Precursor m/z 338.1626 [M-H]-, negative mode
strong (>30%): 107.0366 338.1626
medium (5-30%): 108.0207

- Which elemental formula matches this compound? C18H21N5O2
- Which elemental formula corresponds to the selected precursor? C18H20N5O2-
- Write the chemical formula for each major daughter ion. 107.0366 C4H3N4-
- Enter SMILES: OC1(Cc2nc(-c3ncc[nH]3)no2)CCCN(Cc2ccccc2)C1
- Which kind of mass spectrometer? Bruker timsTOF Pro 2
- Which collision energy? 20 eV
- Collision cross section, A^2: 181.6
